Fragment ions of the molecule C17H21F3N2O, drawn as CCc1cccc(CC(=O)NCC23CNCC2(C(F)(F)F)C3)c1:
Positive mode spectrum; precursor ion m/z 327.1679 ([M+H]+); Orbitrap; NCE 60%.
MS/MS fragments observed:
# M/Z | intensity
80.049 | 3.3
91.054 | 8.1
94.065 | 6.7
95.073 | 7.2
97.045 | 6.4
117.051 | 2.2
117.070 | 3.3
119.085 | 100.0
124.056 | 3.3
127.035 | 2.8
136.037 | 3.4
144.062 | 8.8
152.068 | 2.9
162.052 | 3.0
164.068 | 44.3
